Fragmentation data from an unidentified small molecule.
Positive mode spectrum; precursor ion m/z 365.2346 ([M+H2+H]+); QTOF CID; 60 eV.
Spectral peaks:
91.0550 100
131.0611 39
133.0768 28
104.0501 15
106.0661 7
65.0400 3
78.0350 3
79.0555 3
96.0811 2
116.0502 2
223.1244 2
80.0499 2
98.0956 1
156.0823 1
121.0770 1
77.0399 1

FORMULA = C22H26N4O
SMILES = CC1(C(=O)NCc2cnn3ccccc23)CCN(Cc2ccccc2)CC1
